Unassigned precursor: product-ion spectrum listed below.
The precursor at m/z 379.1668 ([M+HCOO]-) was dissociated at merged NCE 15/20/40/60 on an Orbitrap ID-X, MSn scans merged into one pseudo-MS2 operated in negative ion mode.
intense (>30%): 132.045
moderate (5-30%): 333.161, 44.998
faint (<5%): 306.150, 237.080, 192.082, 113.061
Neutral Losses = CH2O2 (formic acid from the adduct) to 333.161
Formula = C21H22N2O2
Smiles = N#CCc1ccc(OCc2cccc(NC(=O)C3CCCC3)c2)cc1
